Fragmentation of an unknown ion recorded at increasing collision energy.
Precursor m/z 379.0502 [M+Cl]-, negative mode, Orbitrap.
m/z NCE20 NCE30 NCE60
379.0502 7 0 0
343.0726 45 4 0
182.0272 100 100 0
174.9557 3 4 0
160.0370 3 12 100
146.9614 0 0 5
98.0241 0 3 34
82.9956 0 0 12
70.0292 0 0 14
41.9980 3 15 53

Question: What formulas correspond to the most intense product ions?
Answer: 343.0726 C15H14F3N2O2S-, 182.0272 C8H8NO2S-, 98.0241 C4H4NO2-, 82.9956 C4H3S-, 70.0292 C3H4NO-, 41.9980 CNO-
Question: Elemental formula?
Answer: C15H15F3N2O2S
Question: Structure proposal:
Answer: CC(O)(CNC(=O)Nc1cccc(C(F)(F)F)c1)c1cccs1
